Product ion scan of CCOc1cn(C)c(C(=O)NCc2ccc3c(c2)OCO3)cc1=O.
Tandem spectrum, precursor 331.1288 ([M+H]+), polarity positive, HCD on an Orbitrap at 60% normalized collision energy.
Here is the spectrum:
strong (>30%): 135.0437 [C8H7O2+]
medium (5-30%): 126.0545 [C6H8NO2+] 181.0607 [C8H9N2O3+]
weak (<5%): 79.0538 [C6H7+] 152.0339 [C7H6NO3+] 169.0606 [C7H9N2O3+] 303.0981 [C15H15N2O5+]
